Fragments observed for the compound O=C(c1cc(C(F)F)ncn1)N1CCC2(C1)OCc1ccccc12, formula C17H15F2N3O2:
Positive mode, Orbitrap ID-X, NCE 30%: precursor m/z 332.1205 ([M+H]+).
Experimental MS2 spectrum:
91.054 2 "C7H7+"; 105.070 3 "C8H9+"; 117.070 3 "C9H9+"; 129.070 17 "C10H9+"; 131.049 3 "C9H7O+"; 131.086 85 "C10H11+"; 141.070 18 "C11H9+"; 156.081 3 "C11H10N+"; 157.089 100 "C11H11N+"; 159.080 38 "C11H11O+"; 174.047 3 "C6H6F2N3O+"; 175.032 4; 186.047 28 "C7H6F2N3O+"; 286.115 7 "C16H14F2N3+"; 296.100 6 "C17H12F2N3+"; 314.110 12 "C17H14F2N3O+"
